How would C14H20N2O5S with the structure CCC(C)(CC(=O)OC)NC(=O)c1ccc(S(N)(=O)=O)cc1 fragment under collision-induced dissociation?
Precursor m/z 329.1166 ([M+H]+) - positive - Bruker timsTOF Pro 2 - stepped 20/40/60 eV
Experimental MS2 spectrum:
strong (>30%): 97.065 [C6H9O+] 184.007 [C7H6NO3S+] 201.033 [C7H9N2O3S+] 297.091 [C13H17N2O4S+]
medium (5-30%): 77.039 [C6H5+] 87.081 [C5H11O+] 120.045 [C7H6NO+] 121.029 [C7H5O2+] 122.060 [C7H8NO+] 129.091 [C7H13O2+] 141.001 [C6H5O2S+] 255.080 [C11H15N2O3S+]
weak (<5%): 69.070 [C5H9+] 75.023 [C6H3+] 105.034 [C7H5O+]
Collision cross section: 179.8
